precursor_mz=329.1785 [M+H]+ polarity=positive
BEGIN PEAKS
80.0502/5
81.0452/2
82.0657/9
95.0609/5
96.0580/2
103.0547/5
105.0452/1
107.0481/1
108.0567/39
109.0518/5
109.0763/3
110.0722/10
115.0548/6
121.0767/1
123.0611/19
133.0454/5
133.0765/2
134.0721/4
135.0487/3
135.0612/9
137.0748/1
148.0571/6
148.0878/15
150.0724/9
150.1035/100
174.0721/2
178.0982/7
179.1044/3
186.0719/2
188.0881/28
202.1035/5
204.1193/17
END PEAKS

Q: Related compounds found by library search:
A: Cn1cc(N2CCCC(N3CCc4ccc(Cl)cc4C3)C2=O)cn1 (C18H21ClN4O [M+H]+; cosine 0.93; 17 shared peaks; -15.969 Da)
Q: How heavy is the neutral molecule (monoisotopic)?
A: 328.1699
Q: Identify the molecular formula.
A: C18H21FN4O
Q: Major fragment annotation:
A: 204.1193 C13H15FN+; 188.0881 C12H11FN+; 178.0982 C9H12N3O+; 150.0724 C9H9FN+; 148.0571 C9H7FN+; 135.0612 C9H8F+; 123.0611 C8H8F+; 82.0657 C5H8N+
Q: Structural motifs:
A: lactam, tertiary amine, benzene ring, pyrazole, aryl fluoride
Q: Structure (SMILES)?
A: Cn1cc(N2CCCC(N3CCc4cc(F)ccc4C3)C2=O)cn1
Q: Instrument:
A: Bruker timsTOF Pro 2
Q: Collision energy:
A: 60 eV
Q: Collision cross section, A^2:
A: 180.8
